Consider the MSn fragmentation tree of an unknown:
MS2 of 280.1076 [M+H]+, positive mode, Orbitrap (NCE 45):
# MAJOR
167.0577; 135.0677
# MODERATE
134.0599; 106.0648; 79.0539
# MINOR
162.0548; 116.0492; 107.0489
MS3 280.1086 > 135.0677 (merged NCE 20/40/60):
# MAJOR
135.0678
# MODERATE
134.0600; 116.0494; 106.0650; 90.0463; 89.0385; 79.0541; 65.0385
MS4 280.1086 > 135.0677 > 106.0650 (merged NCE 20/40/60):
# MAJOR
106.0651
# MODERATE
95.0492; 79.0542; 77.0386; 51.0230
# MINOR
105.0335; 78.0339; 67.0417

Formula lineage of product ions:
C16H14N3O2+ -(C8H5N2O)-> C8H9NO+ -(CHO)-> C7H8N+
1. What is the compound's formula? C16H13N3O2
2. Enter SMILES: O=c1cc(-c2nc(-c3ccccc3)no2)cc(C2CC2)[nH]1
